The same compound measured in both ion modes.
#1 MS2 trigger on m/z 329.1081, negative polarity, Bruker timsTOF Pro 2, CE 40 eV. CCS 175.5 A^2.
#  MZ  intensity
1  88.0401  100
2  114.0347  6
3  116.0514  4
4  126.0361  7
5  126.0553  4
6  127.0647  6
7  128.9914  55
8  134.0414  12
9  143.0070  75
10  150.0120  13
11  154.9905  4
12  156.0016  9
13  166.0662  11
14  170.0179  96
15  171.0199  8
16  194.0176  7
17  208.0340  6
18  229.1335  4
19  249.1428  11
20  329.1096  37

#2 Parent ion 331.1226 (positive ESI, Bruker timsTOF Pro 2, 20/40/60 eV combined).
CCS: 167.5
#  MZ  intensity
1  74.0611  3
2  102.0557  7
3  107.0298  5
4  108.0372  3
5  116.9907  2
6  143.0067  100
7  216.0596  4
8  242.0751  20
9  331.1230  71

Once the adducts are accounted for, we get 330.1154 from 329.1081 as [M-H]-; 330.1153 from 331.1226 as [M+H]+.
Formula: C15H20ClFN2O3
Fragments: from the [M+H]+ precursor, 242.0751 C12H14ClFNO+, 216.0596 C10H12ClFNO+, 143.0067 C7H5ClF+, 107.0298 C7H4F+, 102.0557 C4H8NO2+
Smiles: CN(CC(=O)O)CC1CN(Cc2ccc(Cl)c(F)c2)CCO1
